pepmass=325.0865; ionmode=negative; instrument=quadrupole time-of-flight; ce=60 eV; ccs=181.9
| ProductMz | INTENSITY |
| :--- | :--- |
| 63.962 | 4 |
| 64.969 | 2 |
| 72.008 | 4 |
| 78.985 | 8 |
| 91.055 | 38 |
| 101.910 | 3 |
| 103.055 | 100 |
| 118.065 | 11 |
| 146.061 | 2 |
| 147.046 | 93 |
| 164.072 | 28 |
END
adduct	[M-H]-
formula	C14H18N2O5S
fragments	147.046 C9H7O2-; 103.055 C8H7-; 91.055 C7H7-
name	(2S)-2-[(1,1-dioxo-1lambda6-thiomorpholine-4-carbonyl)amino]-3-phenylpropanoic acid
smiles	O=C(O)C(Cc1ccccc1)NC(=O)N1CCS(=O)(=O)CC1
